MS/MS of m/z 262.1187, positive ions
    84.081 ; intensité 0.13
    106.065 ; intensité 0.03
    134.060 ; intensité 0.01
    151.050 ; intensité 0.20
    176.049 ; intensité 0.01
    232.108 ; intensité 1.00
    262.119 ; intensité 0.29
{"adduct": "[M+H]+", "candidate_formulas": "C13H15N3O3 (+0.3 ppm), C11H17F2N3S (+1.1 ppm), C8H18F3N3OS (-3.2 ppm), C8H16ClN7O (+3.6 ppm), C7H16N7O2P (+4.3 ppm); 8 CHNOPSFCl formulas within 5 ppm", "formula": "C13H15N3O3", "name": "4-[5-(3-ethyloxetan-3-yl)-1,2,4-oxadiazol-3-yl]-3-methoxypyridine", "smiles": "CCC1(c2nc(-c3ccncc3OC)no2)COC1", "instrument": "Orbitrap ID-X", "collision_energy": "NCE 30"}
